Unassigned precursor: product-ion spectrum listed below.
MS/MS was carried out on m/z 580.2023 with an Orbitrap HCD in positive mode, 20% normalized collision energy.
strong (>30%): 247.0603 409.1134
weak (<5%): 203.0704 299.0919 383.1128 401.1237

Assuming [M+NH4]+, subtracting the adduct gives 580.2023 - 18.0338 = 562.1685 Da for the neutral.
354 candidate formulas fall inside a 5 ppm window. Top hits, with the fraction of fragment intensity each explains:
C21H23FN10O8 +0.1 ppm, 100%
C27H30O13 -0.3 ppm, 100%
C25H23F5N8S -0.3 ppm, 100%
Result: C27H30O13 (-0.3 ppm, RDBE 13). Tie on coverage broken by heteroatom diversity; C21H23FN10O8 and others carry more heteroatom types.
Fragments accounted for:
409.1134 C19H21O10+, loss of C8H13NO3
383.1128 C21H19O7+, loss of C6H15NO6
247.0603 C13H11O5+, loss of C14H23NO8
Give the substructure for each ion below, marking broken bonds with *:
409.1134 *C1c2cc3c(c(OC4OC(CO)C(O)C(O)C4O)c2CC2COC(=O)C21)OCO3
383.1128 *c1c2c(cc3c1OCO3)C(c1cc(OC)c(O)c(OC)c1)C1C(=O)OCC1C2
247.0603 *Oc1c2c(cc3c1OCO3)C(*)C1C(=O)OCC1C2
Taken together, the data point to alpha-peltatin-beta-D-glucoside (C27H30O13; COc1cc(C2c3cc4c(c(OC5OC(CO)C(O)C(O)C5O)c3CC3COC(=O)C32)OCO4)cc(OC)c1O).
